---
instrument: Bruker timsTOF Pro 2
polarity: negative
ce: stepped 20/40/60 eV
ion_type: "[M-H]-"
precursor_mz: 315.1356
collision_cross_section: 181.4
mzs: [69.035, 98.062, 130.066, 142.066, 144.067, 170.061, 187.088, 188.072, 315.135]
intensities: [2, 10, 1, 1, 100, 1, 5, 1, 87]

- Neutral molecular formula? C17H20N2O4
- Does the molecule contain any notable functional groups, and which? carboxylic acid; amide; alcohol; benzene ring; indole; piperidine
- 2D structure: Cc1cc2ccccc2n1CC(=O)N1CCC(O)(C(=O)O)CC1
- What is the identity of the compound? 4-hydroxy-1-[2-(2-methyl-1H-indol-1-yl)acetyl]piperidine-4-carboxylic acid
